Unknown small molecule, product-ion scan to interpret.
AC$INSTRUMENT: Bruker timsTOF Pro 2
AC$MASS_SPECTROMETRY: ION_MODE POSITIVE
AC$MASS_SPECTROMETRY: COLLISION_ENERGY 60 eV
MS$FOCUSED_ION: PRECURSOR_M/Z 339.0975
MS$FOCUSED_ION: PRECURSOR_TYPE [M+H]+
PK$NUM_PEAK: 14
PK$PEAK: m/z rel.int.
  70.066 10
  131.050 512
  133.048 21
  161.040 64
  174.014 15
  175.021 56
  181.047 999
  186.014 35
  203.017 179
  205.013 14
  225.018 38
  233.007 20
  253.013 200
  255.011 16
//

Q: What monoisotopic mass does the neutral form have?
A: 338.0901
Q: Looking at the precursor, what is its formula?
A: C16H17F2N2O2S+
Q: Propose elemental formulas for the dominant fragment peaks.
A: 253.013 C12H7F2O2S+; 225.018 C11H7F2OS+; 203.017 C11H7O2S+; 175.021 C10H7OS+
Q: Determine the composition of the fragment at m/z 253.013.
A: C12H7F2O2S+
Q: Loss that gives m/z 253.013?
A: C4H10N2
Q: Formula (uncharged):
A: C16H16F2N2O2S
Q: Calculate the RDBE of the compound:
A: 9
Q: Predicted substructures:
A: amide; secondary amine; benzene ring; pyrrolidine; thiophene
Q: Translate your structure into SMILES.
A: O=C(NC1CCNC1)c1ccc(-c2ccc(OC(F)F)cc2)s1
